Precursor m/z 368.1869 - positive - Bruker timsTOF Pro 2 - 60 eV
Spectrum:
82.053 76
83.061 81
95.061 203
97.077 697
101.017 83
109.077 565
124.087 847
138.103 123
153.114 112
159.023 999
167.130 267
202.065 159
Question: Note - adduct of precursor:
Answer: [M+H]+
Question: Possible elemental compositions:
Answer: C15H25N7O2S (+1.6 ppm), C14H30ClN5O2S (-3.4 ppm), C11H25N7O7 (-5.2 ppm), C17H25F4NO3 (+7.0 ppm), C14H24F3N5O3 (-9.5 ppm); 53 CHNOPSFCl formulas within 10 ppm
Question: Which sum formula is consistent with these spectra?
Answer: C15H25N7O2S
Question: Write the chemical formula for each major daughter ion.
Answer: 167.130 C8H15N4+; 153.114 C7H13N4+; 138.103 C7H12N3+; 124.087 C6H10N3+; 109.077 C6H9N2+; 101.017 C3H5N2S+; 97.077 C5H9N2+; 95.061 C5H7N2+
Question: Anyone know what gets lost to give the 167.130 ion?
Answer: C7H11N3O2S
Question: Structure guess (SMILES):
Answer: Cc1nc(S(=O)(=O)N2CCN(Cc3n[nH]c(C(C)C)n3)CC2)cn1C
